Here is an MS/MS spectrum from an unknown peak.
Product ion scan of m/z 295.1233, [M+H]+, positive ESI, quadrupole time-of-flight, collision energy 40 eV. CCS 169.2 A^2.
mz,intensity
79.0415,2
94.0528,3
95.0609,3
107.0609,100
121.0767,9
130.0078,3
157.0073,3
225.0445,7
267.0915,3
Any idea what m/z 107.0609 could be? C6H7N2+
Losses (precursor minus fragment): C2H4 (ethylene) to 267.0915
Neutral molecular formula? C13H18N4O2S
Detected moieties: aniline nitrogen; sulfonamide; pyridine; imidazole
Identify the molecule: N-ethyl-1-(propan-2-yl)-N-(pyridin-4-yl)-1H-imidazole-4-sulfonamide
Identify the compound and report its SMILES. c1(S(=O)(=O)N(CC)c2ccncc2)cn(C(C)C)cn1
